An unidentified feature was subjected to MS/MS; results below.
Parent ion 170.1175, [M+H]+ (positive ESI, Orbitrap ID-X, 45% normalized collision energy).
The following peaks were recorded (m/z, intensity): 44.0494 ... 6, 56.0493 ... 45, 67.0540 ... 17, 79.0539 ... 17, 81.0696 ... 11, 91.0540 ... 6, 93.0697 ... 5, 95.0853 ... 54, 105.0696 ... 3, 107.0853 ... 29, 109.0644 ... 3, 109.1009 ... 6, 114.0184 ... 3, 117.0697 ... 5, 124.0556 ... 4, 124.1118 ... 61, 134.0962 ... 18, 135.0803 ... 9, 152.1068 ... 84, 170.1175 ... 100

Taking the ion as [M+H]+, the neutral mass is 170.1175 - 1.0073 = 169.1102 Da.
The 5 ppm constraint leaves C9H15NO2 alone (-0.3 ppm, RDBE 3).
Proposed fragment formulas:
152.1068 C9H14NO+, loss of water (H2O)
134.0962 C9H12N+, loss of two waters (H4O2)
124.1118 C8H14N+, loss of formic acid (or H2O + CO) (CH2O2)
107.0853 C8H11+, loss of CH5NO2
95.0853 C7H11+, loss of C2H5NO2
81.0696 C6H9+, loss of C3H7NO2
79.0539 C6H7+, loss of C3H9NO2
67.0540 C5H7+, loss of C4H9NO2
56.0493 C3H6N+, loss of C6H10O2
Substructure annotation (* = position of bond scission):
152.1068 *C(=O)C1C2CCCC1CNC2
124.1118 *C1C2CCCC1CNC2
What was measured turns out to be O=C(O)C1C2CCCC1CNC2, i.e. C9H15NO2.
